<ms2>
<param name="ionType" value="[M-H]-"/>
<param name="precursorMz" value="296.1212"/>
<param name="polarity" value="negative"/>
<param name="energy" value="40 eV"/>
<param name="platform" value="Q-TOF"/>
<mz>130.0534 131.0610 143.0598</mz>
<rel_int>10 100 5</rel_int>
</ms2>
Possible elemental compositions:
C17H16FN3O (+2.5 ppm), C15H21FNO2P (-3.1 ppm), C13H25Cl2NO2 (+7.5 ppm), C11H21ClFN3O3 (+9.9 ppm); 26 CHNOPSFCl formulas within 10 ppm
State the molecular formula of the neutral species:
C17H16FN3O
The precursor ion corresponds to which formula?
C17H15FN3O-
Which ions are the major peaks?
143.0598 C9H7N2-; 131.0610 C8H7N2-; 130.0534 C8H6N2-
Neutral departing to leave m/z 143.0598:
C8H8FNO
SMILES:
Cc1ccc(F)cc1C(=O)NCCc1nc2ccccc2[nH]1
